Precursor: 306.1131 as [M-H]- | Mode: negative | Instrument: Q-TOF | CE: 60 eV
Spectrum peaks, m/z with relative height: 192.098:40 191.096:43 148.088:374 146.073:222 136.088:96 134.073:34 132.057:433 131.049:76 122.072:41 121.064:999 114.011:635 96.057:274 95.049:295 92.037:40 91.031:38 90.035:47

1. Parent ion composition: C14H17ClN5O-
2. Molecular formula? C14H18ClN5O
3. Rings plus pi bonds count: 8
4. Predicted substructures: amide; piperidine; aryl chloride
5. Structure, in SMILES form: Cc1nc(C2CCCCN2C(=O)c2cc(Cl)cn2C)n[nH]1
